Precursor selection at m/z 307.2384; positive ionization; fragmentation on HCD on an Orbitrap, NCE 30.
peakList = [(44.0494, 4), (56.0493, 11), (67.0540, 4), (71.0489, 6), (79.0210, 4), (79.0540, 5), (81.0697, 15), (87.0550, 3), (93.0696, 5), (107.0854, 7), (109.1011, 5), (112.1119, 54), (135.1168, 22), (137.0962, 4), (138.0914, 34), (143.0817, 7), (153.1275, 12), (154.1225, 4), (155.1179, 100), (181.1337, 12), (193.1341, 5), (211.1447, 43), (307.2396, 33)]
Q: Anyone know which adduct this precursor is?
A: [M+H-H2O]+
Q: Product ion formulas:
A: 211.1447 C11H19N2O2+; 181.1337 C10H17N2O+; 155.1179 C8H15N2O+; 153.1275 C10H17O+; 138.0914 C8H12NO+; 135.1168 C10H15+; 112.1119 C7H14N+; 81.0697 C6H9+
Q: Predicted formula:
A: C18H32N2O3
Q: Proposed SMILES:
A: CN(CC1(O)CCCC1)C(=O)NC1CCOC2(CCCCC2)C1
